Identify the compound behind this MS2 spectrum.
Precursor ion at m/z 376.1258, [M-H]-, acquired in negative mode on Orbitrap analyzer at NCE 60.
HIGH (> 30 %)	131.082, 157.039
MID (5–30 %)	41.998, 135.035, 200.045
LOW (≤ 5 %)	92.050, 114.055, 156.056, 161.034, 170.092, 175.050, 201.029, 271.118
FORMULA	C16H19N5O6
SMILES	c1ccc2c(=O)n(CC(=O)NC(CCCNC(N)=O)C(=O)O)c(=O)[nH]c2c1
